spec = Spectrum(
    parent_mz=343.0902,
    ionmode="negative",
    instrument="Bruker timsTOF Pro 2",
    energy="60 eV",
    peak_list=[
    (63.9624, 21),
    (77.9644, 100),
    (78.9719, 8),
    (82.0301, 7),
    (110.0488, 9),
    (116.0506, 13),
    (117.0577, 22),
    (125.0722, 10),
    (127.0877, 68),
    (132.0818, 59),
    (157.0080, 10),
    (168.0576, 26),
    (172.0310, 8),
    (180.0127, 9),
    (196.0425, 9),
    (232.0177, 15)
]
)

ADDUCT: [M-H]-
FORMULA: C15H21ClN2O3S
SMILES: CC(C)c1ccc(Cl)c(S(=O)(=O)NC2CCC(=O)N(C)C2)c1
